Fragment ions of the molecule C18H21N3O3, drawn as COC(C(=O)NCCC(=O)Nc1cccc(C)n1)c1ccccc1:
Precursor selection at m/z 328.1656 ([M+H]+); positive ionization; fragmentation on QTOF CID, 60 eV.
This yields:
65.039 | 10
77.039 | 24 = C6H5+
79.054 | 11 = C6H7+
91.055 | 68 = C7H7+
92.050 | 100 = C6H6N+
93.071 | 4 = C7H9+
94.067 | 5 = C6H8N+
105.069 | 3 = C8H9+
106.040 | 3
106.065 | 12 = C7H8N+
107.049 | 3 = C7H7O+
109.076 | 86 = C6H9N2+
115.053 | 4 = C9H7+
118.065 | 52 = C8H8N+
121.066 | 51 = C8H9O+
121.076 | 36 = C7H9N2+
136.061 | 3
145.076 | 19 = C9H9N2+
163.088 | 3 = C9H11N2O+
197.106 | 3
CCS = 174.6
